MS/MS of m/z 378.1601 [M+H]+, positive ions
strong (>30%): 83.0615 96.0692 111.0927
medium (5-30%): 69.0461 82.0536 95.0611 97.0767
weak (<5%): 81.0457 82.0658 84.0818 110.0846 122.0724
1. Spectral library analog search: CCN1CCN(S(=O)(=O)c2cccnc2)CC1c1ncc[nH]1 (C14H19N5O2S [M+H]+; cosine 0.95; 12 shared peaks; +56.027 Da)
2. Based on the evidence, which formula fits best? C17H23N5O3S
3. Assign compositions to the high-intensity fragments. 111.0927 C6H11N2+, 97.0767 C5H9N2+, 96.0692 C5H8N2+, 95.0611 C5H7N2+, 83.0615 C4H7N2+, 82.0536 C4H6N2+, 81.0457 C4H5N2+, 69.0461 C3H5N2+
4. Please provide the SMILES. CCN1CCN(S(=O)(=O)c2ccc(C(=O)NC)cc2)CC1c1ncc[nH]1
5. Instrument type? Bruker timsTOF Pro 2
6. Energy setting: 60 eV
7. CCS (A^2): 191.9
